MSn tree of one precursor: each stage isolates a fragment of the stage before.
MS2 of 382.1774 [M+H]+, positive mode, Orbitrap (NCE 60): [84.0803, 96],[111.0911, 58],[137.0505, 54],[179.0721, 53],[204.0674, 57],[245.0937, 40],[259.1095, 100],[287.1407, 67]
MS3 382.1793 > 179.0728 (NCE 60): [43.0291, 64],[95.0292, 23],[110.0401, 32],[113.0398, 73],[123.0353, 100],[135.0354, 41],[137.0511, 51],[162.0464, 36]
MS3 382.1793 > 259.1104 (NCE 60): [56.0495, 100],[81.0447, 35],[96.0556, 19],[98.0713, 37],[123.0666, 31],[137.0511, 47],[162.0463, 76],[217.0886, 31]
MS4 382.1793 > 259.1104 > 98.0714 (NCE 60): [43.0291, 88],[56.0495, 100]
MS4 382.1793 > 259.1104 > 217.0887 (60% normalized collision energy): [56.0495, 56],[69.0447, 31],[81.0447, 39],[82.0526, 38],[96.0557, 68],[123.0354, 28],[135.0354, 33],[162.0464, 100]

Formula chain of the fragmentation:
C19H21FN7O+ -(C7H9NO)-> C12H12FN6+ -(CH2N2)-> C11H10FN4+
1. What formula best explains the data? C19H20FN7O
2. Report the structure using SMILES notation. Fc1ccc(Nc2nc(NN=Cc3ccco3)nc(N3CCCCC3)n2)cc1
